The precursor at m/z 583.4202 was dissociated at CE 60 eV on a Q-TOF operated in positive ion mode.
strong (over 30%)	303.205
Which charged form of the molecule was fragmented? [2M+Na]+. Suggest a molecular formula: C16H28N2O2.
